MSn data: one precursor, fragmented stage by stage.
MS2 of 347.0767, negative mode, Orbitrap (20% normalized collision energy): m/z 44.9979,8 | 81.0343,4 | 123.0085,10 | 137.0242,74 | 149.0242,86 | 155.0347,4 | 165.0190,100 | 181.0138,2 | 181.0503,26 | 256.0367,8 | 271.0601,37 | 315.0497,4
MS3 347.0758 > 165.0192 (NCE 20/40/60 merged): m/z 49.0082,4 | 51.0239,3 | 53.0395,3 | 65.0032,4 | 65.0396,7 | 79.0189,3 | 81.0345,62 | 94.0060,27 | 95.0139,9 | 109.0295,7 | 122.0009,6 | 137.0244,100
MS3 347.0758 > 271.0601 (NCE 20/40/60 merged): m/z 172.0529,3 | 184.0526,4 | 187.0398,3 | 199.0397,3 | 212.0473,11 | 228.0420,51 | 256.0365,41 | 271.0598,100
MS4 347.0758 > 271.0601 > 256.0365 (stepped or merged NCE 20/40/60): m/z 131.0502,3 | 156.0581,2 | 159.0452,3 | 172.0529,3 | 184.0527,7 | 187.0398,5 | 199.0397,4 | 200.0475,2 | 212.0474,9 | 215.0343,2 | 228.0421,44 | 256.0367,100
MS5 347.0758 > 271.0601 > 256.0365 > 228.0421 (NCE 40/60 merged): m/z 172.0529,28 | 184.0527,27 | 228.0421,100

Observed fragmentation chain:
C17H15O8- -(C9H10O4)-> C8H5O4-
C17H15O8- -(C2H4O3)-> C15H11O5- -(CH3)-> C14H8O5- -(CO)-> C13H8O4-
How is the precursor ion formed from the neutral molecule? [M-H]-. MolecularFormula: C17H16O8. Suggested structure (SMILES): COC(=O)c1c(O)cc(C)cc1Oc1c(OC)cc(O)cc1C(=O)O.
